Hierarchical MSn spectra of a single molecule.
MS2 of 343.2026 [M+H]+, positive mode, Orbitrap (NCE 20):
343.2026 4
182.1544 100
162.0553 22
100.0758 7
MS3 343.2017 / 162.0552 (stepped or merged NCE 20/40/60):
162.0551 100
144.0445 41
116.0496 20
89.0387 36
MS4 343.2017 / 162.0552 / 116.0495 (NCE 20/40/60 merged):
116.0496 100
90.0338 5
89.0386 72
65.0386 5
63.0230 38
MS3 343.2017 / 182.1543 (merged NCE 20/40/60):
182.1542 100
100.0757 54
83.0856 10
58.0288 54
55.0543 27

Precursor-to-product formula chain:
C20H27N2O3+, minus C11H19NO gives C9H8NO2+, minus CH2O2 gives C8H6N+
C20H27N2O3+, minus C9H7NO2 gives C11H20NO+
1. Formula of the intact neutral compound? C20H26N2O3
2. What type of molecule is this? Organoheterocyclic compounds > Quinolines and derivatives > Quinolones and derivatives
3. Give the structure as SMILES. CN(C(=O)CCCOc1ccc2[nH]c(=O)ccc2c1)C1CCCCC1
4. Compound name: cilostamide
